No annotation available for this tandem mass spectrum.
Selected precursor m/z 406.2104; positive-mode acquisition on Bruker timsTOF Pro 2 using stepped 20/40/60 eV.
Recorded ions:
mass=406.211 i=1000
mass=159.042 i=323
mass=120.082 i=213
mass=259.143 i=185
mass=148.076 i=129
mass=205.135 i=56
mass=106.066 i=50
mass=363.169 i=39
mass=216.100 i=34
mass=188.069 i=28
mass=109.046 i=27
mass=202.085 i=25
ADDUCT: [M+H]+
FORMULA: C22H26F3N3O
SMILES: c1(CN2CCCN(C(=O)CCc3cncc(C)c3)CC2)ccc(C(F)(F)F)cc1
